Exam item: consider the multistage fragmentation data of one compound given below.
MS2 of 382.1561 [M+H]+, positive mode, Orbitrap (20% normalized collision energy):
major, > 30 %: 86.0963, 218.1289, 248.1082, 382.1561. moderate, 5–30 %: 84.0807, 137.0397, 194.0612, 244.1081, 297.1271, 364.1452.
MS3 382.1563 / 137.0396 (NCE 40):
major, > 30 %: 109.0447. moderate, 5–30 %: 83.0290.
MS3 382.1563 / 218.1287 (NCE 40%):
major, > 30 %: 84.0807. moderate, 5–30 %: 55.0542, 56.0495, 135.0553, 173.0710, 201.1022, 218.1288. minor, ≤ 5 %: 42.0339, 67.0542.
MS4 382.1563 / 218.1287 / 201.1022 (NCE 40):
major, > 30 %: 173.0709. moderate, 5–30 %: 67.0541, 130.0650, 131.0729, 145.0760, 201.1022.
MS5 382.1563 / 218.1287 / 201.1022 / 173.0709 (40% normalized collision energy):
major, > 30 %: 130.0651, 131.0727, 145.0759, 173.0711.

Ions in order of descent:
C21H21FN3O3+, minus C13H15N3O2 gives C8H6FO+
C21H21FN3O3+, minus C9H5FO2 gives C12H16N3O+, minus H3N gives C12H13N2O+, minus C2H4 gives C10H9N2O+
Formula: C21H20FN3O3
Smiles: c1cccc2c1[nH]c(=O)n2C1CCN(C(=O)C2Cc3cc(F)ccc3O2)CC1
